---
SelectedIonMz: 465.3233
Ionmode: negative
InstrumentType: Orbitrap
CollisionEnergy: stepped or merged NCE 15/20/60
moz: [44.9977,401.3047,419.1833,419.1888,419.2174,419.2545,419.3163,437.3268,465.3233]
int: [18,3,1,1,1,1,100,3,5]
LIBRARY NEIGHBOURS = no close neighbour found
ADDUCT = [M+HCOO]-
CANDIDATE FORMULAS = C17H38F2N10 (+0.5 ppm), C26H44O4 (+2.7 ppm), C26H45ClN2 (-4.8 ppm); 10 CHNOPSFCl formulas within 5 ppm
FORMULA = C26H44O4
NAME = Obeticholic acid
SMILES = CCC1C(O)C2C3CCC(C(C)CCC(=O)O)C3(C)CCC2C2(C)CCC(O)CC12
